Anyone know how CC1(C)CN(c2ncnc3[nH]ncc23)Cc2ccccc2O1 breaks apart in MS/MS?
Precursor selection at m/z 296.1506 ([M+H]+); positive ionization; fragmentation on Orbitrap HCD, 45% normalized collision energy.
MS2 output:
mz;RelativeIntensity;ion
296.151;3;C16H18N5O+
190.109;100;C9H12N5+
163.098;4;
149.082;14;
136.062;4;C5H6N5+
135.067;4;
121.051;2;C5H5N4+
109.051;6;
72.081;8;C4H10N+
55.054;5;C4H7+
